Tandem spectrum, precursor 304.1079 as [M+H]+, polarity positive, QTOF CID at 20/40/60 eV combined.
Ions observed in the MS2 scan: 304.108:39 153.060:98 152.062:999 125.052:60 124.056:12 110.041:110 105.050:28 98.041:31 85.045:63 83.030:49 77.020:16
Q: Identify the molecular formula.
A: C13H13F4N3O
Q: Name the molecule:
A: 4,4,4-trifluoro-N-(6-fluoro-1H-indazol-3-yl)-3,3-dimethylbutanamide
Q: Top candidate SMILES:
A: CC(C)(CC(=O)Nc1n[nH]c2cc(F)ccc12)C(F)(F)F
